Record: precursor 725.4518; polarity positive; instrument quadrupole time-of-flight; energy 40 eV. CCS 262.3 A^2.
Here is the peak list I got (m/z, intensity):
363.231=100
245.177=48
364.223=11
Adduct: [2M+H]+
Formula: C21H26N6
Fragments: 363.231 C21H27N6+; 245.177 C14H21N4+
Groups: benzene ring, piperidine, pyrrolidine, imidazole, pyrimidine
Smiles: n1cnc(N2CCCCC2)cc1N1CCCC1Cn1cnc2ccccc21
